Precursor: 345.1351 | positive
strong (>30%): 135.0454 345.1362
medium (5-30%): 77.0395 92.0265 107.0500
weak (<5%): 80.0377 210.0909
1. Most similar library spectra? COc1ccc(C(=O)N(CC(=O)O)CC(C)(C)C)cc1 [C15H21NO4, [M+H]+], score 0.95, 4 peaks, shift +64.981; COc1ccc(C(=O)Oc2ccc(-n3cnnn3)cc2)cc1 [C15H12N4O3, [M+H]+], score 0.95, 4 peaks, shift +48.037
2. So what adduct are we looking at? [M+H]+
3. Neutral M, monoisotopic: 344.1273
4. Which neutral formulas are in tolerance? C20H16N4O2 (+1.4 ppm), C15H17ClN8 (+3.9 ppm), C11H22ClFN4O5 (+4.5 ppm), C16H12N10 (+9.2 ppm); 74 CHNOPSFCl formulas within 10 ppm
5. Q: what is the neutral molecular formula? C20H16N4O2
6. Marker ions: 135.0454 = methylenedioxybenzyl or methoxybenzoyl, 77.0395 = phenyl
7. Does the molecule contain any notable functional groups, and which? amide, methoxy, benzene ring, imidazole, pyrimidine
8. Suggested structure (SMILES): COc1ccc(C(=O)Nc2c(-c3ccccc3)nc3ncccn23)cc1
9. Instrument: Bruker timsTOF Pro 2
10. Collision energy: stepped 20/40/60 eV
11. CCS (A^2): 184.5
